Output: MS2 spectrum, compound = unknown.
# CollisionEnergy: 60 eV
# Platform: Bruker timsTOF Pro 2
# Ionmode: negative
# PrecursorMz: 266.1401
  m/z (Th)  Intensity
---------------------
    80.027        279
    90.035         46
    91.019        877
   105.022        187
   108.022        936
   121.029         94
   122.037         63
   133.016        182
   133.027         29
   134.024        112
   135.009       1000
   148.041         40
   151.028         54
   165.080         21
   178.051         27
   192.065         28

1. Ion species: [M-H]-
2. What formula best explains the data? C14H21NO4
3. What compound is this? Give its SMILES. C(C)(C)(NC(=O)c1ccc(OC)cc1O)C(C)(C)O
